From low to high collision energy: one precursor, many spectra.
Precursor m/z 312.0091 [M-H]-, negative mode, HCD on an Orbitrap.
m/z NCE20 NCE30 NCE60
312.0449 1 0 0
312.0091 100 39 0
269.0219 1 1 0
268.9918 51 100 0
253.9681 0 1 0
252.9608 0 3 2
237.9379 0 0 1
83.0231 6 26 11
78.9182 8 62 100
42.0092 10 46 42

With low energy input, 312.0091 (C10H11BrN5O2-) is the prominent product ion; with high energy input, 78.9182 (Br-) is.
Fragments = 83.0231 CHN5-, 78.9182 Br-
Formula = C10H12BrN5O2
Smiles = n1n[nH]nc1NCc1cc(Br)c(OC)c(OC)c1
